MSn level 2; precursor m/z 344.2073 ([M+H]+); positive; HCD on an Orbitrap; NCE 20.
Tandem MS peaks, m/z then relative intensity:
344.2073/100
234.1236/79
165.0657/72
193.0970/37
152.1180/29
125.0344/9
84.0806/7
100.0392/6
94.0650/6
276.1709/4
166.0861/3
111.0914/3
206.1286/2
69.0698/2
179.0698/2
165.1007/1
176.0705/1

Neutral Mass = 343.2008
Precursor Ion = C18H26N5O2+
Fragments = 234.1236 C12H16N3O2+, 193.0970 C10H13N2O2+, 165.0657 C8H9N2O2+
Diagnostic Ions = 84.0806 = tetrahydropyridinium (piperidine type)
Formula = C18H25N5O2
Rdbe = 9
Groups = amide, piperidine, pyrazole
Smiles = O=C(CCc1nc(C2CCCC2)no1)N1CCC(n2cccn2)CC1
